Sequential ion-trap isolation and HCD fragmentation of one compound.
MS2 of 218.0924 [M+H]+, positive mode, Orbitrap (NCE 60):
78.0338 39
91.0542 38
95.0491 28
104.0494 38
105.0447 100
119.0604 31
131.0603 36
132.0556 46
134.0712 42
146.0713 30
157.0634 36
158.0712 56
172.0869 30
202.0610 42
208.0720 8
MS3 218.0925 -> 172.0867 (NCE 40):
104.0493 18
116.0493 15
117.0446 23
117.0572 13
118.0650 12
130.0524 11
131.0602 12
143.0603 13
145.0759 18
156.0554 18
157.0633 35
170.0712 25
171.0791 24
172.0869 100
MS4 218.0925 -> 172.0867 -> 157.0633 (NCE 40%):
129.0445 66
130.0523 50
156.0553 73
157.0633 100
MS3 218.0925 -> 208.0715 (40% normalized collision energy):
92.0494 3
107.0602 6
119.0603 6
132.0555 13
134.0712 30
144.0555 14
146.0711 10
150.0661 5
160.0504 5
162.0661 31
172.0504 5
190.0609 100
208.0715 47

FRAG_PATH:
C11H12N3O2+ -(CH2O2)-> C10H10N3+ -(CH3)-> C9H7N3+
Q: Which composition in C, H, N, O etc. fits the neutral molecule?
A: C11H11N3O2
Q: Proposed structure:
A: Cn1ncc2c(C(=O)O)cc(C3CC3)nc21
